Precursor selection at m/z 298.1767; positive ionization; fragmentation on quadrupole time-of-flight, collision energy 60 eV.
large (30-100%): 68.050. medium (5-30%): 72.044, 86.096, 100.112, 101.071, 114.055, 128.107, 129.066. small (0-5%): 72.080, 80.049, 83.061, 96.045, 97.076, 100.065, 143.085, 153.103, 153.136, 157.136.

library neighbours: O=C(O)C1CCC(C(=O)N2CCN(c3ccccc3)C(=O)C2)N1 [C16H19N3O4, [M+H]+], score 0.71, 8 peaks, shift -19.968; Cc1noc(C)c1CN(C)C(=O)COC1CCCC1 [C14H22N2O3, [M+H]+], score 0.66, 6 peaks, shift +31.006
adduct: [M+H]+
neutral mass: 297.1689
formula: C14H23N3O4
fragments: 114.055 C5H8NO2+, 72.044 C3H6NO+, 68.050 C4H6N+
name: (2S,5R)-5-[4-(2-methylpropyl)-3-oxopiperazine-1-carbonyl]pyrrolidine-2-carboxylic acid
smiles: CC(C)CN1CCN(C(=O)C2CCC(C(=O)O)N2)CC1=O
